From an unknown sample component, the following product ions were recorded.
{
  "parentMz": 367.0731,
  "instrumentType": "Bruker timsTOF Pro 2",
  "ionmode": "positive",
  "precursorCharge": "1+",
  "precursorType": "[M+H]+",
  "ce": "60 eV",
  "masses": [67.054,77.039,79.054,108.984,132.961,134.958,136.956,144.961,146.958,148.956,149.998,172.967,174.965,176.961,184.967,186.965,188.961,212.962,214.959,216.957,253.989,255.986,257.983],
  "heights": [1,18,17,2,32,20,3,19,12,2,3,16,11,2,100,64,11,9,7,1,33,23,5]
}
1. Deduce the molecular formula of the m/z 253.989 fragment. C10H6Cl2N3O+
2. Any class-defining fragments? 77.039 = phenyl
3. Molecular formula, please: C16H16Cl2N4O2
4. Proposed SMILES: Cc1nc(C(=O)NC2C=CC(CO)C2)nn1-c1c(Cl)cccc1Cl
